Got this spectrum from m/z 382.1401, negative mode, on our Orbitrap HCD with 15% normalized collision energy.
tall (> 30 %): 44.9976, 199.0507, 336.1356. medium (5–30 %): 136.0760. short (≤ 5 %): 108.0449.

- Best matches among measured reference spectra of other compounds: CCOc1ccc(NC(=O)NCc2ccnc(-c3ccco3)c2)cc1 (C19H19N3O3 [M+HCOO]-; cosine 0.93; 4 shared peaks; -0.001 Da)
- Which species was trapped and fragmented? [M+HCOO]-
- Empirical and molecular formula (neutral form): C19H19N3O3
- Which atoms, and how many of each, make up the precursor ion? C20H20N3O5-
- Name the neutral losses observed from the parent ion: CH2O2 (formic acid from the adduct) to 336.1356
- Predicted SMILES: c1ccoc1-c1ccc(CNC(=O)Nc2ccccc2OCC)cn1
